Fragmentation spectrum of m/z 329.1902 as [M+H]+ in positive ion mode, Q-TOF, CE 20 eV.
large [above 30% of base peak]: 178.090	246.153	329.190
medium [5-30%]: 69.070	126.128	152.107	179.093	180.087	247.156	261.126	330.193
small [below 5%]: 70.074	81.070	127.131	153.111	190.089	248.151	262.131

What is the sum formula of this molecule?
C16H28N2O3S
Structure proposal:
CC(C1CC1)N(C(=O)NC1CCCCC1S(C)(=O)=O)C1CC1
